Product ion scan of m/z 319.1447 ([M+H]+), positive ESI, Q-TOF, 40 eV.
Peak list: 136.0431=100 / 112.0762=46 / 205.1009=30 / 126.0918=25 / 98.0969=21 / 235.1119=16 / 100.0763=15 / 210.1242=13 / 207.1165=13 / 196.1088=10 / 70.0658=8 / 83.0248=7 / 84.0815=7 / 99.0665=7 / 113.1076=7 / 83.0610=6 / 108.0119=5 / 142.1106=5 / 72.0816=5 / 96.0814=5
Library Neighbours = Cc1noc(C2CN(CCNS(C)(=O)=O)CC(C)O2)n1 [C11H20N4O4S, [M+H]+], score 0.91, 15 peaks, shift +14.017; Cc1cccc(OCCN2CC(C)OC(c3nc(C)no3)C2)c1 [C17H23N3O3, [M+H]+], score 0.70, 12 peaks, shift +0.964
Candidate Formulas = C12H20ClFN6O (+1.0 ppm), C10H16F2N8O2 (+3.1 ppm), C12H22N4O4S (+3.9 ppm), C13H15FN8O (+6.7 ppm); 44 CHNOPSFCl formulas within 10 ppm
Formula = C12H22N4O4S
Fragments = 205.1009 C8H17N2O2S+; 136.0431 C4H10NO2S+; 112.0762 C6H10NO+
Groups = tertiary amine, sulfonamide, morpholine
Smiles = CCS(=O)(=O)NCCN1CC(C)OC(c2nc(C)no2)C1
